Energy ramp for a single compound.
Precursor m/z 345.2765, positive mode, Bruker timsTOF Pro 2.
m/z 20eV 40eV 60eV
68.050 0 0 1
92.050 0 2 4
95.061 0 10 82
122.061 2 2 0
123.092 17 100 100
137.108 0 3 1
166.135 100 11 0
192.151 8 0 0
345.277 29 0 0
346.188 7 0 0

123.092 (C7H11N2+) becomes the base peak at high energy, while 166.135 (C9H16N3+) holds that role at low energy.
Q: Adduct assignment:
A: [M+H]+
Q: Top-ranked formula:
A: C19H32N6
Q: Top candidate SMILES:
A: CCn1cc(CCN(C)CC2CCCN(C)C2c2ccnn2C)cn1
